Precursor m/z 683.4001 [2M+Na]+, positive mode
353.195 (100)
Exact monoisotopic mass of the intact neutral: 330.2056
Give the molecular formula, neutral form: C18H26N4O2
What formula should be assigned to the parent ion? C36H52N8NaO4+
MS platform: Bruker timsTOF Pro 2
Collision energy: 20/40/60 eV combined
CCS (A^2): 263.6
